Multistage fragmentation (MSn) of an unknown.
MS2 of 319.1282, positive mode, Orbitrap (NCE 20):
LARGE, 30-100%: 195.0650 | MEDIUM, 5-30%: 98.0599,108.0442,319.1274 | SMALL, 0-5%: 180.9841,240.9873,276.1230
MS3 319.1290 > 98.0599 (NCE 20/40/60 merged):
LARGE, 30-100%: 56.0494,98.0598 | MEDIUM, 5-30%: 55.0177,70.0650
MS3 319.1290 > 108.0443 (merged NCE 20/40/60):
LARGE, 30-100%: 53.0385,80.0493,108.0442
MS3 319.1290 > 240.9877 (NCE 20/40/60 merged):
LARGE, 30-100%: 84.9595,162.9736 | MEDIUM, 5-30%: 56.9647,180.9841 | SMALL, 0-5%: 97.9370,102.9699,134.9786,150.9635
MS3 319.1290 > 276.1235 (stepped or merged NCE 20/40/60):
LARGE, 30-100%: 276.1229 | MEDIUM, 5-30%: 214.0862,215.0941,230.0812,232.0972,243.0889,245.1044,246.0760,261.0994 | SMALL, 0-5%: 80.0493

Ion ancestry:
C16H19N2O5+ -(C10H13NO4)-> C6H6NO+
C16H19N2O5+ -(CHNO)-> C15H18NO4+
Question: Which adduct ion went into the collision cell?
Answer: [M+H]+
Question: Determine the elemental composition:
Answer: C16H18N2O5
Question: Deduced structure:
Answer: O(C)c1c(OC)cc(C(=O)Nc2onc3c2CCC3)cc1OC
